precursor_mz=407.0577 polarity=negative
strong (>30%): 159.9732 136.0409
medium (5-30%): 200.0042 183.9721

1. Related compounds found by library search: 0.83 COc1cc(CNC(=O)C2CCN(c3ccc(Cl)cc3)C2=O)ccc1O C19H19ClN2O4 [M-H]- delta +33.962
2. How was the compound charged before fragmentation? [M-H]-
3. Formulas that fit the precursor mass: C19H18Cl2N2O4 (+1.5 ppm), C20H10F2N4O4 (-5.0 ppm), C14H5F5N10 (+7.6 ppm), C16H19Cl2F5O2 (-8.0 ppm), C11H18ClF5O8 (+9.7 ppm); 256 CHNOPSFCl formulas within 10 ppm
4. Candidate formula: C19H18Cl2N2O4
5. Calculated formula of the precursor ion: C19H17Cl2N2O4-
6. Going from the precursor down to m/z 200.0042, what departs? C10H9NO4
7. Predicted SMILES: Clc1cc(N2CCC(C(=O)NCc3ccc(O)c(OC)c3)C2=O)ccc1Cl
8. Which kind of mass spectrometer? Bruker timsTOF Pro 2
9. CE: 60 eV
10. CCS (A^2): 196.6
